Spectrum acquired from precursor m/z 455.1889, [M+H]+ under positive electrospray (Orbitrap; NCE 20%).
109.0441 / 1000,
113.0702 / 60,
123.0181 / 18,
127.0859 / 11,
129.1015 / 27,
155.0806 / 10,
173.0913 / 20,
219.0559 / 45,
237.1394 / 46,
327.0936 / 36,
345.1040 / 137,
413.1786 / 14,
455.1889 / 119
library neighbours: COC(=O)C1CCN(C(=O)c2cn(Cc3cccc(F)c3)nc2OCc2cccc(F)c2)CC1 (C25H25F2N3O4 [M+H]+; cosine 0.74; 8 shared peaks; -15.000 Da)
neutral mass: 454.1816
formula: C24H24F2N4O3
fragments: 327.0936 C18H13F2N2O2+, 219.0559 C11H8FN2O2+, 113.0702 C5H9N2O+, 109.0441 C7H6F+
smiles: CC(=O)N1CCN(C(=O)c2cn(Cc3ccc(F)cc3)nc2OCc2ccc(F)cc2)CC1
